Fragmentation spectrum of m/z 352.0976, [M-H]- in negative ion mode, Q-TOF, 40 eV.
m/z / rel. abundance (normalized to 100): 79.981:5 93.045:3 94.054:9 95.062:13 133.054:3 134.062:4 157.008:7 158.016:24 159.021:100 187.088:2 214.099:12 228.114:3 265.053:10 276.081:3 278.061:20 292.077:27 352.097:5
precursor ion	C15H18N3O5S-
fragments	292.077 C13H14N3O3S-; 278.061 C12H12N3O3S-; 158.016 C5H6N2O2S-; 157.008 C5H5N2O2S-; 134.062 C8H8NO-; 95.062 C5H7N2-; 94.054 C5H6N2-; 79.981 H2NO2S-
formula	C15H19N3O5S
smiles	COc1ccc(CCC(=O)O)cc1NS(=O)(=O)c1cnn(C)c1C
name	3-[3-(1,5-dimethyl-1H-pyrazole-4-sulfonamido)-4-methoxyphenyl]propanoic acid
